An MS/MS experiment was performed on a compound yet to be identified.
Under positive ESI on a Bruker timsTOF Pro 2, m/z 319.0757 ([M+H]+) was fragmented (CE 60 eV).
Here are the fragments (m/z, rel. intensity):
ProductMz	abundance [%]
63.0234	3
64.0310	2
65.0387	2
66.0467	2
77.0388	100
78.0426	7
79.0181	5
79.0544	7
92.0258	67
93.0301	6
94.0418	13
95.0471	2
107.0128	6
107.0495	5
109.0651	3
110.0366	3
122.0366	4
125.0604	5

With [M+H]+ as the ion type, we get M = 319.0757 - 1.0073 = 318.0684.
Of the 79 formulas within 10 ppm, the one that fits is C15H14N2O4S (+3.1 ppm, RDBE 10).
Reading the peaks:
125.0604 C7H9O2+, loss of C8H6N2O2S
122.0366 C7H6O2+, loss of C8H9N2O2S
107.0495 C7H7O+, loss of C8H8N2O3S
94.0418 C6H6O+, loss of C9H9N2O3S
92.0258 C6H4O+, loss of C9H11N2O3S
79.0544 C6H7+, loss of C9H8N2O4S
77.0388 C6H5+, loss of C9H10N2O4S; phenyl
ID: COc1ccc(OC)c(S(=O)(=O)n2cnc3ccccc32)c1  FORMULA: C15H14N2O4S
